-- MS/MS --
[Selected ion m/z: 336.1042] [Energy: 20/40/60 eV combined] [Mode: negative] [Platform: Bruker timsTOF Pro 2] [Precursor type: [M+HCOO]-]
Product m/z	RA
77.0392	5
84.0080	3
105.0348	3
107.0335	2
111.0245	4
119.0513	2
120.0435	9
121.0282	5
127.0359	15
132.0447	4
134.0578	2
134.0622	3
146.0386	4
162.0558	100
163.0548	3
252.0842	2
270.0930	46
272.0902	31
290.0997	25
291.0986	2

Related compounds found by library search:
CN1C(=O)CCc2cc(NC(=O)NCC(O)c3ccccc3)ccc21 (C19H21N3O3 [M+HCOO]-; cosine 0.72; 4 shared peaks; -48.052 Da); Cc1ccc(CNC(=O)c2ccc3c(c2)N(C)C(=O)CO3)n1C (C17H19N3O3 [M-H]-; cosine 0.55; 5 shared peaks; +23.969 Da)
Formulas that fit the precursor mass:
C13H22ClNO2S (+0.1 ppm), C12H22NO3PS (+0.7 ppm), C16H15F2NO2 (-3.7 ppm), C10H20ClF2NO4 (+3.8 ppm), C10H21Cl2F2N3 (-7.1 ppm); 33 CHNOPSFCl formulas within 10 ppm
Elemental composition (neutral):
C16H15F2NO2
Best-matching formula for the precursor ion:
C17H16F2NO4-
Losses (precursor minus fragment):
CH2O2 (formic acid from the adduct) to 290.0997
Elucidated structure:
O=C(NCC(O)Cc1ccc(F)cc1F)c1ccccc1
